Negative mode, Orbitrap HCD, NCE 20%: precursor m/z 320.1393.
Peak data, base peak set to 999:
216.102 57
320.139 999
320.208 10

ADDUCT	[M-H]-
FORMULA	C19H19N3O2
GROUPS	amide, benzene ring, pyridine
SMILES	CC(C)(C)c1ccc(C(=O)Nc2cc(-c3ccccn3)no2)cc1
NAME	4-TERT-BUTYL-N-[3-(PYRIDIN-2-YL)-1,2-OXAZOL-5-YL]BENZAMIDE
